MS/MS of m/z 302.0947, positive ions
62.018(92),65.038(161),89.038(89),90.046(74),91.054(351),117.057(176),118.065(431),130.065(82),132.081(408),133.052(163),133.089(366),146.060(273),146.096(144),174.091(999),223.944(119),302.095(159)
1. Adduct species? [M+H]+
2. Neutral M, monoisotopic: 301.0870
3. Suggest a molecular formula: C17H16ClNO2
4. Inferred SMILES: O=C(COc1ccccc1Cl)N1CCCc2ccccc21
5. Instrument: Orbitrap ID-X, MSn scans merged into one pseudo-MS2
6. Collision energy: stepped or merged NCE 20/30/40/60
